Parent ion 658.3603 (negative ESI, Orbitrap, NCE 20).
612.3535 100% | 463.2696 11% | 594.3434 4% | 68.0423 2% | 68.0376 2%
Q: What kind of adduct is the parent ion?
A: [M+HCOO]-
Q: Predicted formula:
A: C36H47N5O4
Q: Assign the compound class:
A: Carboxylic acids and derivatives / Amino acids, peptides, and analogues
Q: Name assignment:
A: indinavir
Q: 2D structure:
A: c1ccncc1CN1CCN(CC(O)CC(Cc2ccccc2)C(=O)NC2c3ccccc3CC2O)C(C(=O)NC(C)(C)C)C1
